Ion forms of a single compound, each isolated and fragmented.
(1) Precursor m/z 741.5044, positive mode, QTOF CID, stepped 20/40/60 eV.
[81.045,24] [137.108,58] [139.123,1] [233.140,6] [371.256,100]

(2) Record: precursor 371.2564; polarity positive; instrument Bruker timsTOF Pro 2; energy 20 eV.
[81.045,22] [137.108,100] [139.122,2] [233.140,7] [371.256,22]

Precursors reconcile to 370.2486 from 741.5044 as [2M+H]+; 370.2491 from 371.2564 as [M+H]+.
Give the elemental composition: C20H30N6O
Formula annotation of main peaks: from the [M+H]+ precursor, 233.140 C12H17N4O+, 137.108 C8H13N2+, 81.045 C4H5N2+
Deduced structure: CC(C)(C)n1cc(CN2CCN(C(=O)c3[nH]nc4c3CCCC4)CC2)cn1
